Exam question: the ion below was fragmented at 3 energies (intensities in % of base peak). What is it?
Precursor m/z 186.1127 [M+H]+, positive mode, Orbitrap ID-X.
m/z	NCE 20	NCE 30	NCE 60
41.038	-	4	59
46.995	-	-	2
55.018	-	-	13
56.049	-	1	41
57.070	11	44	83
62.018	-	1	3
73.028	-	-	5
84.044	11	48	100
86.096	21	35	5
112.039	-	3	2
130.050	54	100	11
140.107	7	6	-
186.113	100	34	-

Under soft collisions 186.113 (C9H16NO3+) leads; under hard collisions 84.044 (C4H6NO+) leads.
Label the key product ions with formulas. 130.050 C5H8NO3+, 86.096 C5H12N+, 84.044 C4H6NO+, 57.070 C4H9+, 56.049 C3H6N+, 55.018 C3H3O+, 41.038 C3H5+
Based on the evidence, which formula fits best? C9H15NO3
Propose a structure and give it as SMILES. CC(C)CN1CC(C(=O)O)CC1=O
